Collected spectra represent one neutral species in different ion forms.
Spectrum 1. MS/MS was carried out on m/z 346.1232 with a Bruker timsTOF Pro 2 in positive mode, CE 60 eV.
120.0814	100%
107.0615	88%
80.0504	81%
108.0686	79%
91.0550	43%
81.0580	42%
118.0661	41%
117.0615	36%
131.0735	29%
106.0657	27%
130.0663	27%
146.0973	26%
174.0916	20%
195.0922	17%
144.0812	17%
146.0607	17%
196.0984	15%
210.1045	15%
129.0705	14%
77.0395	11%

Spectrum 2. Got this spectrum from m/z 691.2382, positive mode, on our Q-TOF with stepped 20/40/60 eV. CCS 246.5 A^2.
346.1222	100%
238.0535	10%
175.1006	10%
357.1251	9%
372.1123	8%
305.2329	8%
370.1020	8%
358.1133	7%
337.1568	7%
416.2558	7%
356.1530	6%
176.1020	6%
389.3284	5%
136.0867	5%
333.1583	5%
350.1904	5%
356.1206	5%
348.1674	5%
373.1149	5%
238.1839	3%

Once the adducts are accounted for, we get 345.1159 from 346.1232 as [M+H]+, 345.1155 from 691.2382 as [2M+H]+.
Formula	C17H19N3O3S
Fragments	from the [2M+H]+ precursor, 346.1222 C17H20N3O3S+; 238.0535 C11H12NO3S+
Smiles	O=S(=O)(Nc1ccc(C)cn1)c1ccc(N2CCCC2=O)cc1C
